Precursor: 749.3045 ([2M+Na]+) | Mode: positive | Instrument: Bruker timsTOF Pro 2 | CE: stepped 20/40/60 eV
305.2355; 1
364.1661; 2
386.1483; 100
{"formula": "C21H21N3O3", "fragments": "386.1483 C21H21N3NaO3+"}
